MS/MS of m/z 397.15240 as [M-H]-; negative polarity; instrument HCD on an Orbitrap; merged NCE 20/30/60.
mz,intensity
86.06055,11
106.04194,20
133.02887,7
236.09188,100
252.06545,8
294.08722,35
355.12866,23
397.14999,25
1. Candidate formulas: C20H22N4O5 (+1.6 ppm), C17H26ClF3N2O3 (+3.2 ppm), C23H27ClN2S (+3.3 ppm), C12H26F4N4O4S (-3.5 ppm), C25H25ClF2 (-4.0 ppm); 58 CHNOPSFCl formulas within 5 ppm
2. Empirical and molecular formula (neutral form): C20H22N4O5
3. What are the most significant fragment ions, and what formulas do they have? 294.08722 C16H12N3O3-, 236.09188 C12H14NO4-, 133.02887 C8H5O2-, 86.06055 C4H8NO-
4. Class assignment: Depsides and depsidones
5. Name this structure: Camostat Mesilate
6. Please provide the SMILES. CN(C)C(=O)COC(=O)Cc1ccc(OC(=O)c2ccc(N=C(N)N)cc2)cc1
